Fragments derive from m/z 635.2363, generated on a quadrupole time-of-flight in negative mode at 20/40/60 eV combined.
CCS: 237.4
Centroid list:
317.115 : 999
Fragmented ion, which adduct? [2M-H]-
Elemental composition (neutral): C16H18N2O5
How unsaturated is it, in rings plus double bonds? 9
